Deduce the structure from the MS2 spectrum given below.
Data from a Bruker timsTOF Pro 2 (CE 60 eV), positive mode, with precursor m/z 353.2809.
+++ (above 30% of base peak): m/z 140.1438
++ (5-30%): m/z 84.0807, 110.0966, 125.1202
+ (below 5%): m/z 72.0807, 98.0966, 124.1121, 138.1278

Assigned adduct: [M+H]+. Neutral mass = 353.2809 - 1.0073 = 352.2736 Da.
A 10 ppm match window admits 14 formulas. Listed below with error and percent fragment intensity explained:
C13H36N8OS +1.0 ppm, 88%
C20H36N2O3 +2.9 ppm, 100%
C18H38F2N2S +3.5 ppm, 88%
C18H33FN6 -4.1 ppm, 100%
C14H37N6O2P +5.9 ppm, 88%
Fragments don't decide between C20H36N2O3 and C18H33FN6 here. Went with C20H36N2O3 (+2.9 ppm, RDBE 4).
Which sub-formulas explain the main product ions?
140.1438 C9H18N+, loss of C11H19NO3
125.1202 C8H15N+, loss of C12H22NO3
110.0966 C7H12N+, loss of C13H25NO3
84.0807 C5H10N+, loss of C15H27NO3; tetrahydropyridinium (piperidine type)
With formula C20H36N2O3, the structure that explains the spectrum is CCOC1CC(NC(=O)C(C(C)C)N2CCCCC2)C12CCOCC2.
